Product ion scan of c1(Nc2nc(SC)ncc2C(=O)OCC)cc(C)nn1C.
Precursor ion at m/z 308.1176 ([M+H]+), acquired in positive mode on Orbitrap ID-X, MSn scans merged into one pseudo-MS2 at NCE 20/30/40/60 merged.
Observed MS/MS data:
42.0338 5
53.0021 20 C3HO+
69.0446 10
91.0290 5 C5H3N2+
110.0712 5 C5H8N3+
118.0399 3 C6H4N3+
137.0821 17
138.0662 35 C6H8N3O+
187.0613 4
199.0488 5
214.0723 92 C10H8N5O+
216.0880 5 C10H10N5O+
232.0829 8 C10H10N5O2+
233.0492 12 C10H9N4OS+
262.0757 100 C11H12N5OS+
308.1184 7 C13H18N5O2S+
